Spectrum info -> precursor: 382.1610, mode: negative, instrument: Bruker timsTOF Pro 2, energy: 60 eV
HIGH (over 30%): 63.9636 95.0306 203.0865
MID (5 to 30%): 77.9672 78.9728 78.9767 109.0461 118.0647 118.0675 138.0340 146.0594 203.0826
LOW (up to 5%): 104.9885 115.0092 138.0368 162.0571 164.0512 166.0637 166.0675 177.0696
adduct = [M-H]-
neutral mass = 383.1679
formula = C18H26FN3O3S
smiles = CC1CCCN(S(=O)(=O)NC2CCN(C(=O)c3ccccc3F)CC2)C1
